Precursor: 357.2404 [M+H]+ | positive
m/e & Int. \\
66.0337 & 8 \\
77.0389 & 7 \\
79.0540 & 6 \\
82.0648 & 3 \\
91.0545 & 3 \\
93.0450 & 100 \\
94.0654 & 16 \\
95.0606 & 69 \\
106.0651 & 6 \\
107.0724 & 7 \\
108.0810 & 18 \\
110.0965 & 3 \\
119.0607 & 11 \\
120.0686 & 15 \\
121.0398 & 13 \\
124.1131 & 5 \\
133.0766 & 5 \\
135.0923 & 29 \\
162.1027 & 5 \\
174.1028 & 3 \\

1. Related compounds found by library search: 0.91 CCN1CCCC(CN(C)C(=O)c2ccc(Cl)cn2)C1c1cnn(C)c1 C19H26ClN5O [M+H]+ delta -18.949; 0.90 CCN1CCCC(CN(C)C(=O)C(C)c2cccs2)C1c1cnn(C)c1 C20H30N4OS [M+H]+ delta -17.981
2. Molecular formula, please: C19H28N6O
3. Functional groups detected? amide; tertiary amine; piperidine; pyrazole
4. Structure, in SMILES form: CCN1CCCC(CN(C)C(=O)c2cnc(C)cn2)C1c1cnn(C)c1
5. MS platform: Bruker timsTOF Pro 2
6. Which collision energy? 60 eV
7. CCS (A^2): 187.8
